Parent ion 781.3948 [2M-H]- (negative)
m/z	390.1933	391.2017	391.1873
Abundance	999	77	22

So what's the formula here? C22H25N5O2. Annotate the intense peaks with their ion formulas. 390.1933 C22H24N5O2-. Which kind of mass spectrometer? Bruker timsTOF Pro 2. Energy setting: 20 eV. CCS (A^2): 277.5.
